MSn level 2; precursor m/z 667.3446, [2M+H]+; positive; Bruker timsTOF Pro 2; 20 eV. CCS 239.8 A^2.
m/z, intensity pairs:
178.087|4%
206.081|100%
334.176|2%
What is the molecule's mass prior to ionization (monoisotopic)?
333.1689
Assigned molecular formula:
C17H23N3O4
Enter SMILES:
CCN1CCN(C(=O)C2CCCCN2C(=O)c2ccco2)CC1=O
